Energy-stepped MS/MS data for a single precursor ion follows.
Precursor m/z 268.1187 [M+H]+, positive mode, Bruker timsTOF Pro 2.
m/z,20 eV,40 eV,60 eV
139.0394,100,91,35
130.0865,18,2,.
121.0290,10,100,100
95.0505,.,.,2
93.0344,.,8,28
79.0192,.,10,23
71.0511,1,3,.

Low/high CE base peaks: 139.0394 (C7H7O3+) / 121.0290 (C7H5O2+).
fragments: 139.0394 C7H7O3+; 130.0865 C6H12NO2+; 121.0290 C7H5O2+; 93.0344 C6H5O+; 79.0192 C5H3O+
formula: C13H17NO5
smiles: Cc1oc(CN(C)C(=O)C2CCCO2)cc1C(=O)O
name: 2-methyl-5-{[N-methyl-1-(oxolan-2-yl)formamido]methyl}furan-3-carboxylic acid
